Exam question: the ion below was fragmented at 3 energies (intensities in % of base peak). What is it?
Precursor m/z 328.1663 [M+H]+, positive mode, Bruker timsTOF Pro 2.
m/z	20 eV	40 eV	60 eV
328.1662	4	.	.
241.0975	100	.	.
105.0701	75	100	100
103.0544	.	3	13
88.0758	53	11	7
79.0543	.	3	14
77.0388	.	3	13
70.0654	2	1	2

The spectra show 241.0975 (C14H13N2O2+) as the strongest signal at low energy, with 105.0701 (C8H9+) taking its place at high energy.
Fragments	241.0975 C14H13N2O2+, 105.0701 C8H9+, 103.0544 C8H7+, 88.0758 C4H10NO+, 79.0543 C6H7+, 77.0388 C6H5+
Formula	C18H21N3O3
Name	(3S)-3-hydroxy-N-{1-[(4-methylphenyl)methyl]-2-oxo-1,2-dihydropyridin-3-yl}pyrrolidine-1-carboxamide
Smiles	Cc1ccc(Cn2cccc(NC(=O)N3CCC(O)C3)c2=O)cc1
